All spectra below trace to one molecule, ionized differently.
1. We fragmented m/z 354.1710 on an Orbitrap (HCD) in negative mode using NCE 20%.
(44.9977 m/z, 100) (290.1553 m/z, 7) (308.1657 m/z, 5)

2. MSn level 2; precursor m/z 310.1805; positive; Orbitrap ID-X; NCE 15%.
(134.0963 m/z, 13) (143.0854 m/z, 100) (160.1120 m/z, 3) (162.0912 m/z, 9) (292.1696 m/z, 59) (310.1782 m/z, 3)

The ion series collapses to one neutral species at 309.1728 from 354.1710 as [M+HCOO]-, 309.1732 from 310.1805 as [M+H]+.
Q: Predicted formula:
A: C20H23NO2
Q: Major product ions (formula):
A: from the [M+HCOO]- precursor, 308.1657 C20H22NO2-; 290.1553 C20H20NO-
Q: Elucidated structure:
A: Cc1cccc(CC(=O)NCC2(O)CCc3ccccc3C2)c1
